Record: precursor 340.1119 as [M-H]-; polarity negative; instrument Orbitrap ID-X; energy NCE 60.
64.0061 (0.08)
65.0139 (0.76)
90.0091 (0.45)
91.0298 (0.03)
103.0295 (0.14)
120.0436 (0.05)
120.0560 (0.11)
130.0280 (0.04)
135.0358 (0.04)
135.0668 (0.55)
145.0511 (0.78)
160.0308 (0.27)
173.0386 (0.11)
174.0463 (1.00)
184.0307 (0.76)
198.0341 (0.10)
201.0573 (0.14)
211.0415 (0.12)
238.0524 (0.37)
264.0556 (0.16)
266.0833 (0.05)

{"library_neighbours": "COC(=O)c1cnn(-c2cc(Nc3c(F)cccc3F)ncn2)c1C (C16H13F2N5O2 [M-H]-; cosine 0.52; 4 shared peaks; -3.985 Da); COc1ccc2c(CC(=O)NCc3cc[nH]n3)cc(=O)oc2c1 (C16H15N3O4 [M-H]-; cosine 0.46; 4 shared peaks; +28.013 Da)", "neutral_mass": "341.1200", "formula": "C16H13F2N7", "rdbe": "13", "smiles": "CCc1nn(-c2cc(Nc3c(F)cccc3F)ncn2)c(N)c1C#N"}
